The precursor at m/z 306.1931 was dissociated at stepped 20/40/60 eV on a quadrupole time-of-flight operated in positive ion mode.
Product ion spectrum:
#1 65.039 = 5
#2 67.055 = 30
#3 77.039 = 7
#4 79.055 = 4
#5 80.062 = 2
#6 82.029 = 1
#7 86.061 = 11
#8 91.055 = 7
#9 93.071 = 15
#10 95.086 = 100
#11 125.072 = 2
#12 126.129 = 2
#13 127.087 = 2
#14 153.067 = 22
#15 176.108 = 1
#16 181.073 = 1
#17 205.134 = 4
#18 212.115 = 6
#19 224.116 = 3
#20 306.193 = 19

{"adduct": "[M+H]+", "precursor_ion": "C15H24N5O2+", "fragments": "95.086 C7H11+, 93.071 C7H9+, 67.055 C5H7+", "formula": "C15H23N5O2", "smiles": "CN(C)C(=O)Cn1cc(C(=O)N(C)C(C2CC2)C2CC2)nn1"}
